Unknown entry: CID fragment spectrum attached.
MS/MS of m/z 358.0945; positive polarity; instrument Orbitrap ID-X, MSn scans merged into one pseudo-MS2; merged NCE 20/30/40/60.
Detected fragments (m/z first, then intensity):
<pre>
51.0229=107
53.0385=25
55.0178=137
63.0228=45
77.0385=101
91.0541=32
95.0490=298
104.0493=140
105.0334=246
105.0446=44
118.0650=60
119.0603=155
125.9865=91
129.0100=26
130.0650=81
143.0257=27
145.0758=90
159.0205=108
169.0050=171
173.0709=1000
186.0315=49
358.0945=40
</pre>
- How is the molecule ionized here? [M+H]+
- Formula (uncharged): C18H16ClN3O3
- What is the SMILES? COc1cc(Cl)cc(C(=O)NCCc2nnc(-c3ccccc3)o2)c1
